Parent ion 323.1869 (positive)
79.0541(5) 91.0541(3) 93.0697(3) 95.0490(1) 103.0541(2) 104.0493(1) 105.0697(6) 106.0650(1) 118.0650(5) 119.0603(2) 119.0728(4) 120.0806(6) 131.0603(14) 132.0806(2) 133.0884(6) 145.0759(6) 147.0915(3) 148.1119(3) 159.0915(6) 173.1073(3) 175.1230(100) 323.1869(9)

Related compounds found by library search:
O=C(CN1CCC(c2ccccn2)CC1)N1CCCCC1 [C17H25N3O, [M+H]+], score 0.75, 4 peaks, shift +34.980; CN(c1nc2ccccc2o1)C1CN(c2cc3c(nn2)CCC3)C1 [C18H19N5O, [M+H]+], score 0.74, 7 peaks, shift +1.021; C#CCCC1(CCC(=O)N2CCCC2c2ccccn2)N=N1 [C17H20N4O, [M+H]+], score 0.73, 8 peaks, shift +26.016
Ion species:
[M+H]+
Formulas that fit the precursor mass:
C19H22N4O (+0.8 ppm), C11H23F5N4O (+1.3 ppm), C17H27N2O2P (-4.3 ppm), C18H27ClN2O (-4.9 ppm), C18H26O5 (+5.0 ppm); 14 CHNOPSFCl formulas within 5 ppm
Neutral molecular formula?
C19H22N4O
Q: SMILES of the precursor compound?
CCN(CC)c1ccc(C=Nn2c(C)cc(C)c(C#N)c2=O)cc1
Instrument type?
Orbitrap ID-X
Which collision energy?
NCE 15/20/60 merged
